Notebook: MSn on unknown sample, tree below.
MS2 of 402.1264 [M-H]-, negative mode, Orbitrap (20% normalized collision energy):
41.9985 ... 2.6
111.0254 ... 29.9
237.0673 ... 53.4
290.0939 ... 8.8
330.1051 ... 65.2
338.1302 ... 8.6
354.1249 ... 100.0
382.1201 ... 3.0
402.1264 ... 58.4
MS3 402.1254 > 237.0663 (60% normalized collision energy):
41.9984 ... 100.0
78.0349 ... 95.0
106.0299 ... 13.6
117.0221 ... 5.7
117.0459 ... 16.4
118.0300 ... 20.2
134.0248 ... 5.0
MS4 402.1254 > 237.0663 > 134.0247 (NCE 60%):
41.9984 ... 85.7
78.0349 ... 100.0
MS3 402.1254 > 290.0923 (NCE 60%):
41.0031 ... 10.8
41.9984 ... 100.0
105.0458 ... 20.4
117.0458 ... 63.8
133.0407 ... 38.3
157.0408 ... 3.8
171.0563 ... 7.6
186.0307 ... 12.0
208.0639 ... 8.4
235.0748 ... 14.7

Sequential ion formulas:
C23H17FN3O3- -(C6H5FO)-> C17H12N3O2-
Q: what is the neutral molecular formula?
C23H18FN3O3
Canonical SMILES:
CC(Oc1ccccc1F)C(=O)Nc1ccc(-c2nc(-c3ccccc3)no2)cc1
